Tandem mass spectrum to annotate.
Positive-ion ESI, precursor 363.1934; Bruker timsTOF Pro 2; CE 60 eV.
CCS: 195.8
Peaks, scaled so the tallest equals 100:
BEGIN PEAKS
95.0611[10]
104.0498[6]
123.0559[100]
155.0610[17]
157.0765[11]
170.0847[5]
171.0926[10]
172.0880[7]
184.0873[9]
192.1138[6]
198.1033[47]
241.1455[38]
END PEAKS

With [M+H]+ as the ion type, we get M = 363.1934 - 1.0073 = 362.1861.
55 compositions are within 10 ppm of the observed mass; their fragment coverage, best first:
C17H23FN6O2 -1.5 ppm, 100%
C20H22N6O +1.7 ppm, 100%
C18H27N4O2P -2.9 ppm, 100%
C19H27ClN4O -3.4 ppm, 100%
Rather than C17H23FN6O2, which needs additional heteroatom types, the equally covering C20H22N6O is selected (+1.7 ppm, RDBE 13).
Reading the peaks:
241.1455 C14H17N4+, loss of C6H6N2O
198.1033 C12H12N3+, loss of C8H11N3O
184.0873 C11H10N3+, loss of C9H13N3O
157.0765 C10H9N2+, loss of C10H14N4O
155.0610 C10H7N2+, loss of C10H16N4O
123.0559 C6H7N2O+, loss of C14H16N4
95.0611 C5H7N2+, loss of C15H16N4O
Suggested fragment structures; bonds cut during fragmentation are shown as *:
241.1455 *N1CCN(c2ccnc(-c3ccccc3)n2)CC1
157.0765 *c1ccnc(-c2ccccc2)n1
155.0610 *c1ccnc(-c2ccccc2)n1
123.0559 *C(=O)c1n[nH]c(C)c1C
Pretty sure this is 4-[4-(4,5-dimethyl-1H-pyrazole-3-carbonyl)piperazin-1-yl]-2-phenylpyrimidine, C20H22N6O, SMILES Cc1[nH]nc(C(=O)N2CCN(c3ccnc(-c4ccccc4)n3)CC2)c1C.
